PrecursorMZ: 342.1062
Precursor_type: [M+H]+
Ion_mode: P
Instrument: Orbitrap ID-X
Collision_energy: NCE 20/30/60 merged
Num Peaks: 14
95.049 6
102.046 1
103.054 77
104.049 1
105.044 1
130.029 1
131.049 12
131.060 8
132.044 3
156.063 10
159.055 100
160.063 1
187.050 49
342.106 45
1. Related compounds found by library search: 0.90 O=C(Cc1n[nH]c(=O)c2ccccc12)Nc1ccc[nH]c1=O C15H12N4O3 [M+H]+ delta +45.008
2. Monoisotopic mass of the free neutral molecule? 341.0987
3. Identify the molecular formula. C15H14F3N3O3
4. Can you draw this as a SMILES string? O=C(Cc1n[nH]c(=O)c2ccccc12)N1CCOC(C(F)(F)F)C1
